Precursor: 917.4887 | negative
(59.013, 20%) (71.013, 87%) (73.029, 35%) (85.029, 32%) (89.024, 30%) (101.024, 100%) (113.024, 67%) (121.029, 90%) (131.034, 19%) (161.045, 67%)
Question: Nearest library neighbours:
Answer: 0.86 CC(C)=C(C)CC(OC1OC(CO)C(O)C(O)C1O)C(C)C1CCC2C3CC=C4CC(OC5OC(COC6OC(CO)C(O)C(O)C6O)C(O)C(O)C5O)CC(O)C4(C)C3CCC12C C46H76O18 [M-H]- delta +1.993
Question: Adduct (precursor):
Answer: [M+HCOO]-
Question: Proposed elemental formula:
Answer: C48H72O14
Question: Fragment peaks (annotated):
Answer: 161.045 C6H9O5-; 121.029 C7H5O2-; 113.024 C5H5O3-; 101.024 C4H5O3-; 89.024 C3H5O3-; 85.029 C4H5O2-; 73.029 C3H5O2-; 71.013 C3H3O2-
Question: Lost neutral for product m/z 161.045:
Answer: C43H64O11
Question: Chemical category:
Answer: Triterpenoids
Question: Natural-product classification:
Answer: Terpenoids / Triterpenoids
Question: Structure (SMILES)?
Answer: OC1CC2(C)C(=CCC3C4(C)CCC(OC5OCC(O)C(OC6OC(CO)C(O)C(O)C6O)C5O)C(C)(C)C4CCC32C)C2CC(C)(C)CC(OC(=O)c3ccccc3)C12CO
Question: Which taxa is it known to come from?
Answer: Glochidion eriocarpum
Question: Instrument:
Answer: Orbitrap ID-X
Question: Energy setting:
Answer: stepped or merged NCE 20/30/60
